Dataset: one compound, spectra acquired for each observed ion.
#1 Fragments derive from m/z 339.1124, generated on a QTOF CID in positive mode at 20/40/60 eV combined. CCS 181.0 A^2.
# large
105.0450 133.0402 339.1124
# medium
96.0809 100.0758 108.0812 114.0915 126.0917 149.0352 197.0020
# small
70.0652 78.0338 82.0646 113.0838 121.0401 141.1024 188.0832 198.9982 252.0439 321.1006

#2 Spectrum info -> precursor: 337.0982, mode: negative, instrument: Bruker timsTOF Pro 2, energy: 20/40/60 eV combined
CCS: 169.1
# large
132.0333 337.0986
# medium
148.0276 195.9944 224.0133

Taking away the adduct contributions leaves 338.1051 from 339.1124 as [M+H]+, 338.1055 from 337.0982 as [M-H]-.
Question: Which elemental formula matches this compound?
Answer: C14H18N4O4S
Question: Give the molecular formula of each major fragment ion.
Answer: from the [M-H]- precursor, 224.0133 C8H6N3O3S-; 195.9944 C7H4N2O3S-; 132.0333 C7H4N2O-
Question: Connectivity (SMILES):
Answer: O=c1[nH]c2ccc(S(=O)(=O)N3CC(N4CCC(O)C4)C3)cc2[nH]1
Question: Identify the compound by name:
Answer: 5-({3-[(3R)-3-hydroxypyrrolidin-1-yl]azetidin-1-yl}sulfonyl)-2,3-dihydro-1H-1,3-benzodiazol-2-one
